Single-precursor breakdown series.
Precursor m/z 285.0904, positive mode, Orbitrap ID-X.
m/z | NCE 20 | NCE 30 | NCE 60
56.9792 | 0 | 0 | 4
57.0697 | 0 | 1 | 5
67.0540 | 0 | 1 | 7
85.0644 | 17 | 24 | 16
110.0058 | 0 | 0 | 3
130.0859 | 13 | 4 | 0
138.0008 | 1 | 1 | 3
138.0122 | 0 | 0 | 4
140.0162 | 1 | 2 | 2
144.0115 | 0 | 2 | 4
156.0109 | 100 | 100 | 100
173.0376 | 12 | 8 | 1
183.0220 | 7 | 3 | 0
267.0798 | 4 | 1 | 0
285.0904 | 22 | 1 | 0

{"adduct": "[M+H]+", "formula": "C12H16N2O4S", "smiles": "O=C(O)c1csc(CCNC(=O)C2CCCCO2)n1"}
